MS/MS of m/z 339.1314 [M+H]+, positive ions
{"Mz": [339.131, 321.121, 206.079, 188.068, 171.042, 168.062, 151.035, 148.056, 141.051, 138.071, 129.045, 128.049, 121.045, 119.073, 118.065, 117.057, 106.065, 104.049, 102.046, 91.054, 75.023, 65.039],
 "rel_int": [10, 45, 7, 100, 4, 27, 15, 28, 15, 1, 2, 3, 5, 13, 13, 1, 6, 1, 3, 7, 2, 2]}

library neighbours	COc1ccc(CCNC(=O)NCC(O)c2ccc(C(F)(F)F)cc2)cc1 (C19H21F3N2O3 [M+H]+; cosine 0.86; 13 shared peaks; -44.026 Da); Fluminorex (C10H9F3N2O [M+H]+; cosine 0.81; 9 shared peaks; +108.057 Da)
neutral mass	338.1242
formula	C17H17F3N2O2
smiles	Cc1ccc(NC(=O)NCC(O)c2ccc(C(F)(F)F)cc2)cc1
instrument	Orbitrap ID-X, MSn scans merged into one pseudo-MS2
collision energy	NCE 15/20/30/40/60 merged
